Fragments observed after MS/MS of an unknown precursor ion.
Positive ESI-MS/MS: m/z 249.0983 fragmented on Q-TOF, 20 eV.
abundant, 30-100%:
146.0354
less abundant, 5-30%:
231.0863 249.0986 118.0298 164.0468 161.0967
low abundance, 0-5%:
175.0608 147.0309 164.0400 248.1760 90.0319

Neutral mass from [M+H]+: 249.0983 - 1.0073 = 248.0910 Da.
Neutral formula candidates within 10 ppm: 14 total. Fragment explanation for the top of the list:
C11H12N4O3 +0.3 ppm, 98%
C6H15F3N4OS -3.4 ppm, 94%
C6H13ClN8O +3.8 ppm, 90%
m/z 175.0608: C8H7N4O+ (C11H12N4O3); unassigned (C6H15F3N4OS).
Selected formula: C11H12N4O3 (error +0.3 ppm, RDBE 8).
Here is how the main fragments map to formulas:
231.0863 C11H11N4O2+, loss of water (H2O)
175.0608 C8H7N4O+, loss of C3H6O2
146.0354 C7H4N3O+, loss of C4H9NO2
Explained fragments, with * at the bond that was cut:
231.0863 *C(=O)C(C)CNC(=O)c1ccc2[nH]nnc2c1
175.0608 *CNC(=O)c1ccc2[nH]nnc2c1
146.0354 *C(=O)c1ccc2[nH]nnc2c1
Answer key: 3-[(1H-1,2,3-benzotriazol-5-yl)formamido]-2-methylpropanoic acid (C11H12N4O3); SMILES CC(CNC(=O)c1ccc2[nH]nnc2c1)C(=O)O
